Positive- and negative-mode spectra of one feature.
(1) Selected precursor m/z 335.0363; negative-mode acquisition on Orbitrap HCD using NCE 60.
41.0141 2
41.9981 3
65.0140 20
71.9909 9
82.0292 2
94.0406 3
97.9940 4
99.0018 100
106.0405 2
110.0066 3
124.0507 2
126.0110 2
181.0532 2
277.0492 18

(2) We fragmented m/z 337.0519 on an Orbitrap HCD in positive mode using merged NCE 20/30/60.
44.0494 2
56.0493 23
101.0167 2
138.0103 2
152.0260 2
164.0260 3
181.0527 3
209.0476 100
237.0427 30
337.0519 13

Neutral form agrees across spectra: 336.0436 from 335.0363 as [M-H]-; 336.0446 from 337.0519 as [M+H]+.
Proposed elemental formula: C14H13ClN4O2S. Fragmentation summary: from the [M-H]- precursor, 99.0018 C3H3N2S-, 97.9940 C3H2N2S-, 65.0140 C3HN2-, 41.9981 CNO-. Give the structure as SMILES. O=C(CN1CCN(c2cccc(Cl)c2)C1=O)Nc1nccs1.
